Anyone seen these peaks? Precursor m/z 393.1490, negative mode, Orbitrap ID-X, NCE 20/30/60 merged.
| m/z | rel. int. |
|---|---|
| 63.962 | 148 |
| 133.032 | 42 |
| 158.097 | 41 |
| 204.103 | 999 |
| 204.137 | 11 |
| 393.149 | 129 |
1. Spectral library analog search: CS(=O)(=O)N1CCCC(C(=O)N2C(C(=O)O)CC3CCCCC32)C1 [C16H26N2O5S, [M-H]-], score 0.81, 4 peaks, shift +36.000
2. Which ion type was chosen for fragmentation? [M-H]-
3. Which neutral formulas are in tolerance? C19H26N2O5S (+0.1 ppm), C18H32FO2PS2 (-0.7 ppm), C19H24ClFN4O2 (-2.3 ppm); 70 CHNOPSFCl formulas within 5 ppm
4. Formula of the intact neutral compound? C19H26N2O5S
5. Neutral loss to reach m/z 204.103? C7H11NO3S
6. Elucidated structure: O=C(O)c1ccccc1C1CCN(C(=O)NCC2CCCCS2(=O)=O)CC1
